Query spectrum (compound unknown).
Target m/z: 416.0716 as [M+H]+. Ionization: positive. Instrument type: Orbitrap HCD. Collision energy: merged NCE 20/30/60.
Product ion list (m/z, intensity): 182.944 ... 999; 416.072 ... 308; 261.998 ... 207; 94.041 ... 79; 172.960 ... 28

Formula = C18H18BrN5O2
Groups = amide, benzene ring, pyrazole, pyrimidine, aryl bromide
Smiles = CCCc1cc(=O)nc(-n2nc(C)cc2NC(=O)c2ccccc2Br)[nH]1
